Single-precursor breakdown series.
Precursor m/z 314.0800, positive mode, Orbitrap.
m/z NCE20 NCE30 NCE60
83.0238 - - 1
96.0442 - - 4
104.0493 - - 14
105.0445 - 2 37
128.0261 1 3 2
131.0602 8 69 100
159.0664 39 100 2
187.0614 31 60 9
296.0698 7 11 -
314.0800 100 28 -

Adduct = [M+H]+
Fragments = 296.0698 C15H11ClN5+; 187.0614 C9H7N4O+; 159.0664 C8H7N4+; 104.0493 C7H6N+
Formula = C15H12ClN5O
Smiles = O=C(Cc1nc(-c2ccccn2)n[nH]1)Nc1ccc(Cl)cc1
